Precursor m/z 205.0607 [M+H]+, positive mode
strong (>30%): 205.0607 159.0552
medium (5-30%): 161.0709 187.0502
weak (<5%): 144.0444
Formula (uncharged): C10H8N2O3. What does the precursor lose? H2O (water) to 187.0502; CO2 (carbon dioxide) to 161.0709; CH2O2 (formic acid (or H2O + CO)) to 159.0552. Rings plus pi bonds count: 8. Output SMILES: c12ccccc1c(CC(=O)O)n[nH]c2=O. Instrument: Orbitrap ID-X. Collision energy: NCE 20.
